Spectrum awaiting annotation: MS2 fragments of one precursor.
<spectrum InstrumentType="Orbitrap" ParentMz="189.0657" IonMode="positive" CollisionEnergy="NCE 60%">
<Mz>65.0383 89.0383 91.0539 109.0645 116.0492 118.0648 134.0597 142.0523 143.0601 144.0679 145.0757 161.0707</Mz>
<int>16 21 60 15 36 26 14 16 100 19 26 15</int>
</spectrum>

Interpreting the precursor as [M+H]+ gives M = 189.0657 - 1.0073, i.e. 188.0584 Da.
For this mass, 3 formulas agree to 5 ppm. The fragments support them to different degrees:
C10H8N2O2 -0.8 ppm, 100%
C7H12ClF3 +2.5 ppm, 0%
C5H9ClN6 +3.7 ppm, 4%
A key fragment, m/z 143.0601, matches C9H7N2+ derived from C10H8N2O2 and has no counterpart in C5H9ClN6.
Preferred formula C10H8N2O2 -- -0.8 ppm, RDBE 8, strongest fragment support.
Identify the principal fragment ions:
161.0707 C9H9N2O+, loss of carbon monoxide (CO)
145.0757 C9H9N2+, loss of carbon dioxide (CO2)
144.0679 C9H8N2+, loss of CHO2
143.0601 C9H7N2+, loss of formic acid (or H2O + CO) (CH2O2)
142.0523 C9H6N2+, loss of CH3O2
Bond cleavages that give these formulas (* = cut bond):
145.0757 *c1cc2nccnc2cc1C
144.0679 *c1cc2nccnc2cc1C
143.0601 *c1cc2nccnc2cc1C
142.0523 *c1cc2nccnc2cc1C
Answer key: 7-Methylquinoxaline-6-carboxylic acid (C10H8N2O2); SMILES c12cc(C)c(C(=O)O)cc1nccn2
